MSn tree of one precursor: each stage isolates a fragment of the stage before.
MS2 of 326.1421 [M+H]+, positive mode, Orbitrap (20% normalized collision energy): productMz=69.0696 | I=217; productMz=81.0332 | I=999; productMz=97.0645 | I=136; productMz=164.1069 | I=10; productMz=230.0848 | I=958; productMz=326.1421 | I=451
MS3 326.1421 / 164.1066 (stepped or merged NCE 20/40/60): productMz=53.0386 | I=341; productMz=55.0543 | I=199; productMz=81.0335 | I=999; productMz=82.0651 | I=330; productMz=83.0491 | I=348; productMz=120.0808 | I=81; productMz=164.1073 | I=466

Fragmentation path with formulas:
C16H24NO4S+, minus C6H10O3S gives C10H14NO+
Q: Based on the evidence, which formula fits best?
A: C16H23NO4S
Q: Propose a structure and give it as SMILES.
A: O=C(C1CCCC1)N1CCC(S(=O)(=O)Cc2ccco2)CC1
